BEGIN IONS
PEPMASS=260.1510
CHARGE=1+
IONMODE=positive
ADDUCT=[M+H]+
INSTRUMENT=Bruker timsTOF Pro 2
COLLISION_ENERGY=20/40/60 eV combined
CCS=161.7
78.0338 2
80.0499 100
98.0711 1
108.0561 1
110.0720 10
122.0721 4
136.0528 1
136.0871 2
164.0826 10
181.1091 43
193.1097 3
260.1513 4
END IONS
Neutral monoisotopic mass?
259.1433
What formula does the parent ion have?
C13H18N5O+
Formula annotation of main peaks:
193.1097 C9H13N4O+; 181.1091 C8H13N4O+; 164.0826 C8H10N3O+; 122.0721 C6H8N3+; 110.0720 C5H8N3+; 80.0499 C5H6N+
m/z 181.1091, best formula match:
C8H13N4O+
Lost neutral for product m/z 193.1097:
C4H5N
So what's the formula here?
C13H17N5O
Equivalents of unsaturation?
8
Key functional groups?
lactam, secondary amine, pyrazole
Structure, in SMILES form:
Cn1cc(N2CCC(NCc3cc[nH]c3)C2=O)cn1
